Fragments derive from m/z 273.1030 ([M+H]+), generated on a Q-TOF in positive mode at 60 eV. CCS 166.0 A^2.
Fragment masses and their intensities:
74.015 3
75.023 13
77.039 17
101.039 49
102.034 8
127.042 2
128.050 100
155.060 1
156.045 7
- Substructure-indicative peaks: 77.039 = phenyl
- Which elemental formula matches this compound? C18H12N2O
- What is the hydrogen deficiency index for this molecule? 14
- Identify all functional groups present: amide; benzene ring; pyridine; alkyne
- Structure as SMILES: C#Cc1cccc(NC(=O)c2cccc3cccnc23)c1
